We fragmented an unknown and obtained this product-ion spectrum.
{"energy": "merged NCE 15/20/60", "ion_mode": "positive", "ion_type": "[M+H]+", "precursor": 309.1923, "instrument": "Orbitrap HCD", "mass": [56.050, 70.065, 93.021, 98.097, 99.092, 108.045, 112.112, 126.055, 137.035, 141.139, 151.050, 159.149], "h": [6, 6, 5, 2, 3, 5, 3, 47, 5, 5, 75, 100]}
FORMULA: C15H24N4O3
SMILES: CCC(O)CN1CCN(C(=O)Nc2cccc(OC)n2)CC1
